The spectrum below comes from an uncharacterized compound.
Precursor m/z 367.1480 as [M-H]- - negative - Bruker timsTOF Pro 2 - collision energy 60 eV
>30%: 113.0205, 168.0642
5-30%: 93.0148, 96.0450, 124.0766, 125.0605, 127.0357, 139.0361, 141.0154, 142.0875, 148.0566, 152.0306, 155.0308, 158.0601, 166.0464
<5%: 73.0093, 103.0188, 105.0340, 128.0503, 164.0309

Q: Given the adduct [M-H]-, what is the neutral mass? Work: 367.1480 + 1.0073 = 368.1553 Da.
For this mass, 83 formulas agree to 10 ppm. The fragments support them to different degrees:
C11H22F2N8O2S -0.5 ppm, 99%
C18H22F2N2O4 +1.4 ppm, 100%
C12H26FN6O2PS -1.9 ppm, 100%
C14H21FN8OS +2.6 ppm, 100%
C12H23F2N6O3P +4.2 ppm, 99%
Equal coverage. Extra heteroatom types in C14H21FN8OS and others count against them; C18H22F2N2O4 stands (+1.4 ppm, RDBE 8).
Peak-by-peak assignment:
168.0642 C9H8F2N-, loss of C9H13NO4
158.0601 C10H8NO-, loss of C8H13F2NO3
141.0154 C7H3F2O-, loss of C11H18N2O3
127.0357 C7H5F2-, loss of C11H16N2O4
124.0766 C7H10NO-, loss of C11H11F2NO3
113.0205 C6H3F2-, loss of C12H18N2O4
93.0148 C6H2F-, loss of C12H19FN2O4
Rough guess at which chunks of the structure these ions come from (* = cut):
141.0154 *OC(*)c1ccc(F)c(F)c1
127.0357 *C(*)c1ccc(F)c(F)c1
113.0205 *c1ccc(F)c(F)c1
Structure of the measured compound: 4-{[2-(3,4-difluorophenyl)morpholine-4-carbonyl]amino}cyclohexane-1-carboxylic acid, C18H22F2N2O4, O=C(O)C1CCC(NC(=O)N2CCOC(c3ccc(F)c(F)c3)C2)CC1.
Chiral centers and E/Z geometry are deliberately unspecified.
